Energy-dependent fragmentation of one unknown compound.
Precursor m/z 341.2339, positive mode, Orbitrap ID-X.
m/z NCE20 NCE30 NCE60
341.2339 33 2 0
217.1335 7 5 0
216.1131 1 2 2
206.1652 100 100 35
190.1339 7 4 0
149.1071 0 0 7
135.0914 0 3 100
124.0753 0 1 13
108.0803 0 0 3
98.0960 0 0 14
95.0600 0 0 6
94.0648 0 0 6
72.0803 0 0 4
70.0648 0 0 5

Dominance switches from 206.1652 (C12H20N3+) to 135.0914 (C8H11N2+) across the collision energy range.
{"adduct": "[M+H]+", "fragments": "206.1652 C12H20N3+, 135.0914 C8H11N2+, 124.0753 C7H10NO+, 98.0960 C6H12N+", "formula": "C20H28N4O", "smiles": "CCC(C(=O)Nc1ccc(C)cc1)N1CCC(c2ccn(C)n2)CC1"}
